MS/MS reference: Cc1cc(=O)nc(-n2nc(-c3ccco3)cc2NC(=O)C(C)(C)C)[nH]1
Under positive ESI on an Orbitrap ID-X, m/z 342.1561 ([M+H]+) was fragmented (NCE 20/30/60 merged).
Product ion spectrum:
41.0386:32 57.0698:869 69.0084:21 105.0449:21 109.0398:179 122.0716:43 150.0665:392 160.0506:166 216.1133:241 258.0986:999 342.1557:947
